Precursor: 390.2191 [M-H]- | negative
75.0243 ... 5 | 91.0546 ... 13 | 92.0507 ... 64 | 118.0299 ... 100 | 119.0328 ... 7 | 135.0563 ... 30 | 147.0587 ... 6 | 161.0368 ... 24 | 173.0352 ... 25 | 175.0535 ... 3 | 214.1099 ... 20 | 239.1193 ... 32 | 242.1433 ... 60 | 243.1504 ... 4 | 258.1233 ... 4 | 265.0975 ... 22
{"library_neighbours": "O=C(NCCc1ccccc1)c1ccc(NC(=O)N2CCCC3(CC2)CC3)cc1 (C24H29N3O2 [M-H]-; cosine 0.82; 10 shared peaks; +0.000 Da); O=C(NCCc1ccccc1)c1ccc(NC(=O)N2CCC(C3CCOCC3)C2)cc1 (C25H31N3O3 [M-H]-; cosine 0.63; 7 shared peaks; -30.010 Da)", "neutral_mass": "391.2260", "candidate_formulas": "C24H29N3O2 (+1.0 ppm), C21H33N3O2S (-7.6 ppm), C12H26F5N9 (+8.3 ppm); 44 CHNOPSFCl formulas within 10 ppm", "formula": "C24H29N3O2", "fragments": "265.0975 C16H13N2O2-; 242.1433 C15H18N2O-; 239.1193 C15H15N2O-; 173.0352 C9H5N2O2-; 161.0368 C8H5N2O2-; 135.0563 C7H7N2O-; 118.0299 C7H4NO-; 92.0507 C6H6N-", "smiles": "O=C(NCCc1ccccc1)c1ccc(NC(=O)N2CCC(C3CCC3)C2)cc1", "name": "3-cyclobutyl-N-{4-[(2-phenylethyl)carbamoyl]phenyl}pyrrolidine-1-carboxamide", "instrument": "Bruker timsTOF Pro 2", "collision_energy": "60 eV", "ccs": "217.6"}
